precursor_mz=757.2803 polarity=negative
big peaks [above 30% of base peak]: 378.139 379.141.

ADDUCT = [2M-H]-
FORMULA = C19H25NO5S
PRECURSOR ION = C38H49N2O10S2-
FRAGMENTS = 378.139 C19H24NO5S-
INSTRUMENT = Bruker timsTOF Pro 2
COLLISION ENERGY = 20 eV
CCS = 264.6
